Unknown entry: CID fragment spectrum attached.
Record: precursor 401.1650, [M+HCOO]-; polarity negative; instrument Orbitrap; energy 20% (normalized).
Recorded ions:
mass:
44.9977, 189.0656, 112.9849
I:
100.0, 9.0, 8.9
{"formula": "C19H24N4OS", "smiles": "O=C(NCc1ccncc1)N1CCC(c2nc3c(s2)CCCC3)CC1"}
